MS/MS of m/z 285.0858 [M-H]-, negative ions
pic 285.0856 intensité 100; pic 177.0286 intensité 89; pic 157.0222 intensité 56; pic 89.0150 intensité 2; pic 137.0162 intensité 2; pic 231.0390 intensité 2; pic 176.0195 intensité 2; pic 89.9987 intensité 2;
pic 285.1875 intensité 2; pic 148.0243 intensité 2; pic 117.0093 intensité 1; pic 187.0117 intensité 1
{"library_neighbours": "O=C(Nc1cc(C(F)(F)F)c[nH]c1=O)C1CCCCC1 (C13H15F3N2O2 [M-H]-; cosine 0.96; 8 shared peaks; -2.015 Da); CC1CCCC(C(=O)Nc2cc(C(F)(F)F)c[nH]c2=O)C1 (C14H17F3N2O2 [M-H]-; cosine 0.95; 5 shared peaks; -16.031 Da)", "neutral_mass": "286.0929", "candidate_formulas": "C13H13F3N2O2 (+0.6 ppm), C9H15N6O3P (-4.4 ppm), C8H16F2N4O3S (+6.8 ppm); 39 CHNOPSFCl formulas within 10 ppm", "formula": "C13H13F3N2O2", "groups": "amide; pyridine; trifluoromethyl", "smiles": "O=C(Nc1cc(C(F)(F)F)c[nH]c1=O)C1CC=CCC1", "instrument": "Bruker timsTOF Pro 2", "collision_energy": "20/40/60 eV combined", "ccs": "163.9"}
